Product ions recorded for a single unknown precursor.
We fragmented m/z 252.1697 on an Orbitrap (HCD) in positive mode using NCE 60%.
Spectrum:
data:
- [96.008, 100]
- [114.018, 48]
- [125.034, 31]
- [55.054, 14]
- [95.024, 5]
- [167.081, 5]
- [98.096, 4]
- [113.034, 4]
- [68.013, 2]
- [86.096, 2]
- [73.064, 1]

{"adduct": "[M+H]+", "neutral_mass": "251.1634", "precursor_ion": "C13H22N3O2+", "fragments": "167.081 C8H11N2O2+; 125.034 C5H5N2O2+; 113.034 C4H5N2O2+; 98.096 C6H12N+; 96.008 C4H2NO2+; 95.024 C4H3N2O+; 55.054 C4H7+", "neutral_losses": "C5H11N (piperidine) to 167.081", "formula": "C13H21N3O2", "rdbe": "5", "groups": "amide; tertiary amine; piperidine", "smiles": "CC(CNC(=O)c1cocn1)CN1CCCCC1"}
